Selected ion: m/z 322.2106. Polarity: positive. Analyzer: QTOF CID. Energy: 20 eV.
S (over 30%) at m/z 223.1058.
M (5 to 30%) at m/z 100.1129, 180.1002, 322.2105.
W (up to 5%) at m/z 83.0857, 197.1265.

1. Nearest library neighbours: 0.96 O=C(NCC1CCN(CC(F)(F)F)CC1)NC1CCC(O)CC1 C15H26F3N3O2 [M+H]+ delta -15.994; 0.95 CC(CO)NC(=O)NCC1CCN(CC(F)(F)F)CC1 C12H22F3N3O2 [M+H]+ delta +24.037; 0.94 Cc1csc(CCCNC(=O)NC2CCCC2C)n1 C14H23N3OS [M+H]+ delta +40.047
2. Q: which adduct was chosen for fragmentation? [M+H]+
3. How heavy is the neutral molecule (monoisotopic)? 321.2028
4. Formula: C15H26F3N3O
5. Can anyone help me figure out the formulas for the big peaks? 223.1058 C9H14F3N2O+; 180.1002 C8H13F3N+; 100.1129 C6H14N+
6. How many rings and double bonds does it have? 3
7. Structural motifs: tertiary amine; urea; piperidine; trifluoromethyl
8. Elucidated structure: C(NC(=O)NCC1CCN(CC(F)(F)F)CC1)C1(C)CCC1
